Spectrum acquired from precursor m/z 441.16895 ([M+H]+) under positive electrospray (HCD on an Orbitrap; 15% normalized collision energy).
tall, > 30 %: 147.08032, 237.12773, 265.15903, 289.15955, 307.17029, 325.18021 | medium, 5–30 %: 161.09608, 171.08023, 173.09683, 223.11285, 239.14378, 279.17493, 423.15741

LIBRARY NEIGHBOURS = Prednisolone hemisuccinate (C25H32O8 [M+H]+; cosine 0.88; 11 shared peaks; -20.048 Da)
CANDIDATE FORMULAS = C20H28N2O7S (-0.1 ppm), C20H34ClFO3S2 (-1.2 ppm), C23H24F4O4 (+1.4 ppm), C12H31F2N6O3PS2 (+2.7 ppm), C21H29O8P (+3.8 ppm); 118 CHNOPSFCl formulas within 5 ppm
FORMULA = C21H29O8P
FRAGMENTS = 307.17029 C21H23O2+; 289.15955 C21H21O+; 147.08032 C10H11O+
GROUPS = ketone; alcohol; phosphate; steroid-type tetracycle
SMILES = CC12CC(O)C3C(CCC4=CC(=O)C=CC43C)C1CCC2(O)C(=O)COP(=O)(O)O
NAME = Prednisolone phosphate
